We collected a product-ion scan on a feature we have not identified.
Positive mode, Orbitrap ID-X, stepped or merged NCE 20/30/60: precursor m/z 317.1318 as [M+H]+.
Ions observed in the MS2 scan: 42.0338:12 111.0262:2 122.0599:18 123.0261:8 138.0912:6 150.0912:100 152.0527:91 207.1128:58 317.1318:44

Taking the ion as [M+H]+, the neutral mass is 317.1318 - 1.0073 = 316.1245 Da.
Candidates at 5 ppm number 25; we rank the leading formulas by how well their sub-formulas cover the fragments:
C17H20N2O2S -0.1 ppm, 100%
C14H21FN2O3S -3.7 ppm, 100%
C10H17FN8OS +4.8 ppm, 100%
Candidate C17H20N2O2S preferred (-0.1 ppm, RDBE 9); candidates such as C14H21FN2O3S achieve the same coverage only with more heteroatom kinds.
Fragment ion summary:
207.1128 C11H15N2O2+, loss of C6H6S
152.0527 C8H10NS+, loss of C9H11NO2
150.0912 C9H12NO+, loss of C8H9NOS
138.0912 C8H12NO+, loss of C9H9NOS
123.0261 C7H7S+, loss of C10H14N2O2
122.0599 C7H8NO+, loss of C10H13NOS
42.0338 C2H4N+, loss of C15H17NO2S
Spectrum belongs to N-(4-ethoxyphenyl)-2-{4H,5H,6H,7H-thieno[3,2-c]pyridin-5-yl}acetamide (C17H20N2O2S); structure given as CCOc1ccc(NC(=O)CN2CCc3sccc3C2)cc1.
